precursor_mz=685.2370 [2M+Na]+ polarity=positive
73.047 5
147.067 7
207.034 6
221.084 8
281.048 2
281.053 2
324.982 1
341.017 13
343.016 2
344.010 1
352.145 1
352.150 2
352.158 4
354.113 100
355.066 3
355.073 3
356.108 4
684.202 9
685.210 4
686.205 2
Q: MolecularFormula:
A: C18H21NO3S
Q: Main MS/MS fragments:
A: 354.113 C18H21NNaO3S+
Q: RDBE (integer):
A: 9
Q: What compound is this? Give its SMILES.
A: O=C(O)C1CCN(C(=O)CCCc2csc3ccccc23)CC1
Q: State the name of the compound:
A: 1-[4-(1-benzothiophen-3-yl)butanoyl]piperidine-4-carboxylic acid
Q: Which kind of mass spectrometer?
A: Bruker timsTOF Pro 2
Q: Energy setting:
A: 20/40/60 eV combined
Q: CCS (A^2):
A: 240.4
